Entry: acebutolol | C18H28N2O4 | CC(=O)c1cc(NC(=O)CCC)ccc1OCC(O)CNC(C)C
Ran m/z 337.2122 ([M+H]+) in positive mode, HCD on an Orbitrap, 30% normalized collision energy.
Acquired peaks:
+++ (> 30 %): 72.0807 [C4H10N+] 116.1069 [C6H14NO+] | ++ (5–30 %): 56.0494 [C3H6N+] 74.0599 [C3H8NO+] 98.0963 [C6H12N+] 218.1177 [C13H16NO2+] 260.1281 [C15H18NO3+] 319.2018 [C18H27N2O3+] 337.2123 [C18H29N2O4+] | + (≤ 5 %): 222.1131 [C12H16NO3+]
